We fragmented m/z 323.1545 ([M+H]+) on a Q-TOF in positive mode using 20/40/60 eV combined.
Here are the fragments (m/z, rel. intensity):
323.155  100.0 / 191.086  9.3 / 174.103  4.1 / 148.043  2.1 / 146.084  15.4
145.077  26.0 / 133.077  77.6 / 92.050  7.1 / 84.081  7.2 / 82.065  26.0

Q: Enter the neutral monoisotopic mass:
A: 322.1463
Q: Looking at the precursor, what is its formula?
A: C15H23N4O2S+
Q: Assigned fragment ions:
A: 146.084 C9H10N2+; 145.077 C9H9N2+; 133.077 C8H9N2+; 84.081 C5H10N+; 82.065 C5H8N+
Q: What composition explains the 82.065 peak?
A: C5H8N+
Q: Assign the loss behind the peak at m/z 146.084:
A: C6H13N2O2S
Q: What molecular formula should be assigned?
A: C15H22N4O2S
Q: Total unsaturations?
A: 7
Q: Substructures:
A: tertiary amine, sulfonamide, pyridine, pyrrolidine, imidazole
Q: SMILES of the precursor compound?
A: CCNS(=O)(=O)C1CCN(Cc2cnc3c(C)cccn23)C1
